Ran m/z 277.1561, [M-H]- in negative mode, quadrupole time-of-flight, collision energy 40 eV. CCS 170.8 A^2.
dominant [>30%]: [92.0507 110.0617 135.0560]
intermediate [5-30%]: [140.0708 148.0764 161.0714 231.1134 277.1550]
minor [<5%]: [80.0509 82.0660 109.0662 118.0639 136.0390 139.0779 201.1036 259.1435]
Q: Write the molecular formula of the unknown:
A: C15H22N2O3
Q: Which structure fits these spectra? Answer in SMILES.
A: Cc1cc(C(=O)NC(CCO)C2CCOCC2)ccn1
